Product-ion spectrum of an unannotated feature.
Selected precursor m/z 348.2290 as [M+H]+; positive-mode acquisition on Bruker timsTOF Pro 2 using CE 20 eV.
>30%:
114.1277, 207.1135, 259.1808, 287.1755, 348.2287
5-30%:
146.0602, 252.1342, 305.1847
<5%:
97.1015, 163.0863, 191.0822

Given [M+H]+, one obtains M = 348.2290 - 1.0073 = 347.2217 Da.
Formula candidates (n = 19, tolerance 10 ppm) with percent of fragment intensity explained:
C12H29N9OS +0.4 ppm, 70%
C19H29N3O3 +2.4 ppm, 98%
C14H30ClN7O +4.9 ppm, 96%
C13H30N7O2P +5.4 ppm, 67%
Rather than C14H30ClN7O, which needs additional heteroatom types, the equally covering C19H29N3O3 is selected (+2.4 ppm, RDBE 7).
Here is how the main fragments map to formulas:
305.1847 C17H25N2O3+, loss of C2H5N
287.1755 C17H23N2O2+, loss of C2H7NO
259.1808 C16H23N2O+, loss of C3H7NO2
252.1342 C12H18N3O3+, loss of C7H12
207.1135 C11H15N2O2+, loss of C8H15NO
191.0822 C10H11N2O2+, loss of C9H19NO
146.0602 C9H8NO+, loss of C10H22N2O2
114.1277 C7H16N+, loss of C12H14N2O3
97.1015 C7H13+, loss of C12H17N3O3
Substructures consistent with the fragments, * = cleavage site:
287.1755 *C(=O)Cc1ccc(NCC(=O)NC2CCC(C)CC2)cc1
259.1808 *Cc1ccc(NCC(=O)NC2CCC(C)CC2)cc1
252.1342 *NC(=O)CNc1ccc(CC(=O)NCCO)cc1
207.1135 *CNc1ccc(CC(=O)NCCO)cc1
Final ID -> CC1CCC(NC(=O)CNc2ccc(CC(=O)NCCO)cc2)CC1 | C19H29N3O3
